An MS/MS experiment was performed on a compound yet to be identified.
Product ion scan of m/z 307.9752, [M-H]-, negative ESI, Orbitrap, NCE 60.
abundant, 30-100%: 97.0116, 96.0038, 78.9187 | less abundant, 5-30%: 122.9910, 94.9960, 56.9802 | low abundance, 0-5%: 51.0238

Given [M-H]-, one obtains M = 307.9752 + 1.0073 = 308.9825 Da.
The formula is C13H12BrNOS (+0.6 ppm, RDBE 8).
Formulas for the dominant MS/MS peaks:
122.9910 C6H3OS-, loss of C7H8BrN
97.0116 C5H5S-, loss of C8H6BrNO
96.0038 C5H4S-, loss of C8H7BrNO
94.9960 C5H3S-, loss of C8H8BrNO
78.9187 Br-, loss of C13H11NOS; bromide
Match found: C13H12BrNOS / Cc1cc(NC(=O)Cc2cccs2)ccc1Br
